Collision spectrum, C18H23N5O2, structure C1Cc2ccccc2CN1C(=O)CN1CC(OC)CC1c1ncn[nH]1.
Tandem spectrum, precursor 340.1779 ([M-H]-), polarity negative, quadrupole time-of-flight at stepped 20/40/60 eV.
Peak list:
#M/Z;Abundance;assignment
81.0316;3;
94.0404;3;C4H4N3-
118.0408;5;C6H4N3-
120.0562;10;C6H6N3-
122.0354;7;C5H4N3O-
145.0514;12;C7H5N4-
147.0672;15;C7H7N4-
179.0936;51;C8H11N4O-
207.0883;28;C9H11N4O2-
340.1773;100;C18H22N5O2-
